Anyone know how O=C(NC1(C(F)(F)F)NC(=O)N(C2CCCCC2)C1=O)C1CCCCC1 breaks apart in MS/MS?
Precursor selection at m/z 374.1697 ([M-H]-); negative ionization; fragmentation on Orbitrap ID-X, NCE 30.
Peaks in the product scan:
331.1631 ... 370; 249.0844 ... 81; 248.0768 ... 1000; 206.0786 ... 253; 179.0672 ... 45; 136.0759 ... 123; 68.9950 ... 79; 41.9979 ... 291
